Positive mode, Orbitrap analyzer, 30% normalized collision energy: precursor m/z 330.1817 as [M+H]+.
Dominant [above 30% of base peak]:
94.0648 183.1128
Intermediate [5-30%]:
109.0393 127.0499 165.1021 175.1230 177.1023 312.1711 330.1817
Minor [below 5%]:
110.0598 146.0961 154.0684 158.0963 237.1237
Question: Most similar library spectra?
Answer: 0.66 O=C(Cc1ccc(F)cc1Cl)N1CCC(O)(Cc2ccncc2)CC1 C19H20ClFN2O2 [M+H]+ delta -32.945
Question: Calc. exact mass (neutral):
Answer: 329.1739
Question: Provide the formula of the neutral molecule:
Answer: C18H23N3O3
Question: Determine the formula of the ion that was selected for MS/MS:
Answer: C18H24N3O3+
Question: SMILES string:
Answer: Cc1noc(C)c1CC(=O)N1CCC(O)(Cc2ccncc2)CC1
